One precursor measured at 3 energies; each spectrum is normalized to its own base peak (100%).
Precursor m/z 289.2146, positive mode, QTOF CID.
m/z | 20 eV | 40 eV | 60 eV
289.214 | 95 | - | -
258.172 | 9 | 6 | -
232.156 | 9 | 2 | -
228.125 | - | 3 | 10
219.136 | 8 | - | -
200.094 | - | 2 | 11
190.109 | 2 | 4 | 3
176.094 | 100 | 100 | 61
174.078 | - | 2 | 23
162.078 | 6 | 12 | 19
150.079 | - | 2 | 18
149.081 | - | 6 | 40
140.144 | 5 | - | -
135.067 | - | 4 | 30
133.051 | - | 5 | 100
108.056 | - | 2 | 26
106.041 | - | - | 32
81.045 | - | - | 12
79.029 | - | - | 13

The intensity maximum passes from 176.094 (C8H10N5+) at low energy to 133.051 (C6H5N4+) at high energy.
{"adduct": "[M+H]+", "fragments": "228.125 C12H14N5+; 200.094 C10H10N5+; 176.094 C8H10N5+; 174.078 C8H8N5+; 162.078 C7H8N5+; 150.079 C6H8N5+; 135.067 C6H7N4+; 133.051 C6H5N4+", "formula": "C15H24N6", "smiles": "CN1CCN(c2ncnc3c2ncn3C)CC1C(C)(C)C", "name": "6-(3-tert-butyl-4-methylpiperazin-1-yl)-9-methyl-9H-purine"}
